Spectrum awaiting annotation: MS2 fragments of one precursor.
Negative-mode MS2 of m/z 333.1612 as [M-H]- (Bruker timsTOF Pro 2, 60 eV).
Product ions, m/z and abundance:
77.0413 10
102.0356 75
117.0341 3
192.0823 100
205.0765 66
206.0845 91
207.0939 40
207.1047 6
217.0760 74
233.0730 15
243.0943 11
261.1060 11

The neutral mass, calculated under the [M-H]- assumption, is 333.1612 + 1.0073 = 334.1685 Da.
Taking C21H22N2O2 from the 40 candidates at 10 ppm (+1.0 ppm error, RDBE 12).
Reading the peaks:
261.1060 C17H13N2O-, loss of C4H8O
243.0943 C17H11N2-, loss of C4H10O2
233.0730 C15H9N2O-, loss of C6H12O
217.0760 C15H9N2-, loss of C6H12O2
207.0939 C14H11N2-, loss of C7H10O2
206.0845 C14H10N2-, loss of C7H11O2
205.0765 C14H9N2-, loss of C7H12O2
192.0823 C14H10N-, loss of C7H11NO2
77.0413 C6H5-, loss of C15H16N2O2
Compound: CCOC1CC(C(=O)Nc2c(-c3ccccc3)[nH]c3ccccc23)C1; Formula: C21H22N2O2
